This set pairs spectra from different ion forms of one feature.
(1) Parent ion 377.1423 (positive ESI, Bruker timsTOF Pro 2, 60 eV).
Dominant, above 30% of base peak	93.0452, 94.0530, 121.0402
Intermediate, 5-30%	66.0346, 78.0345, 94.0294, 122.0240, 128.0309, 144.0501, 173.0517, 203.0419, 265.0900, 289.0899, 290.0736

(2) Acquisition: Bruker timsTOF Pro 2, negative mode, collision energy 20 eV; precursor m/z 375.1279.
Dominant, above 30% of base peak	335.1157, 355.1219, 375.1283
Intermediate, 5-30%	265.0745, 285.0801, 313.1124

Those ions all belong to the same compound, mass 376.1350 from 377.1423 as [M+H]+, 376.1352 from 375.1279 as [M-H]-.
MolecularFormula: C18H18F2N4O3
Identify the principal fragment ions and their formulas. from the [M+H]+ precursor, 289.0899 C14H11F2N4O+, 265.0900 C12H11F2N4O+, 121.0402 C6H5N2O+, 94.0530 C5H6N2+, 93.0452 C5H5N2+
Compound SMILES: O=C(Nc1cc(NC(C)=O)c(F)cc1F)c1ccnc(NC(=O)C(C)C)c1
Putative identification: N-(5-acetamido-2,4-difluorophenyl)-2-(2-methylpropanamido)pyridine-4-carboxamide
